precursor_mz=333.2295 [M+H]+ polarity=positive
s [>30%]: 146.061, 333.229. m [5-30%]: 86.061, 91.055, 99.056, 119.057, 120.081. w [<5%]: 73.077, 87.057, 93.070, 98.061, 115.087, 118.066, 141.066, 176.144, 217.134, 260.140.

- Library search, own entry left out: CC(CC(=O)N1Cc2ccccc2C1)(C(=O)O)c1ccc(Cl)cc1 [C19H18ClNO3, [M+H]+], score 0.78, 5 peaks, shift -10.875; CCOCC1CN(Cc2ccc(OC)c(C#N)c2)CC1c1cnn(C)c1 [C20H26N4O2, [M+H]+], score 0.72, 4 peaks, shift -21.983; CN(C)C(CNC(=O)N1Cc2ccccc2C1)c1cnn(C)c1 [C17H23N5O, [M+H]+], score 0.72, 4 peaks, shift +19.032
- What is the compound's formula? C18H28N4O2
- Write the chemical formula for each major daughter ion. 146.061 C9H8NO+; 120.081 C8H10N+; 99.056 C4H7N2O+; 91.055 C7H7+; 86.061 C4H8NO+
- Structure, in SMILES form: CCN(CC)Cc1ccc(CNC(=O)N2CCNC(=O)CC2)cc1
- Instrument: Bruker timsTOF Pro 2
- CE: stepped 20/40/60 eV
- CCS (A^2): 173.0
